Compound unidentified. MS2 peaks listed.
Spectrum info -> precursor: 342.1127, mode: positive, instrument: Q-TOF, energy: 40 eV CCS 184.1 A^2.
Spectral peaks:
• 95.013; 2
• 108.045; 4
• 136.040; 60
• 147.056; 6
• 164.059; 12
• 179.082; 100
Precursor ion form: [M+H]+
Assign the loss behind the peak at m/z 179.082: C5H9NO3S
Formula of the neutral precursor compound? C14H19N3O5S
Index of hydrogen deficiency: 7
Annotation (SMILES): C1CS(=O)(=O)CCN1C(=O)C(C)NC(=O)c1ccc(OC)nc1
What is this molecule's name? N-[1-(1,1-dioxo-1lambda6-thiomorpholin-4-yl)-1-oxopropan-2-yl]-6-methoxypyridine-3-carboxamide
